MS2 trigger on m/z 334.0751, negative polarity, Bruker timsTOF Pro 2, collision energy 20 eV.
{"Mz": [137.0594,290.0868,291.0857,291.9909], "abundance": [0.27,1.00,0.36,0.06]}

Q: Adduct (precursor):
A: [M-H]-
Q: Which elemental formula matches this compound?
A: C16H17NO5S
Q: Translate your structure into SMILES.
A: CCc1ccc(C2COCCN2C(=O)c2ccc(C(=O)O)s2)o1
